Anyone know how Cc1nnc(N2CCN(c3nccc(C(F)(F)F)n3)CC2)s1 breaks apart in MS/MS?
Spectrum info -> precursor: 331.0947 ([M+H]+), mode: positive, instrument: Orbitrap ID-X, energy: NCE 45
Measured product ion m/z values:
mz:
42.0339,57.0447,74.0057,99.0009,101.0167,142.0432,159.0414,168.0587,170.0525,190.0585,216.0743,288.0525,331.0944
Intensity:
23,21,21,97,23,780,29,30,22,1000,370,61,221
label:
C2H4N+,-,-,C3H3N2S+,C3H5N2S+,C5H8N3S+,-,C7H10N3S+,C7H6F2N3+,C7H7F3N3+,C9H9F3N3+,C10H9F3N5S+,C12H14F3N6S+
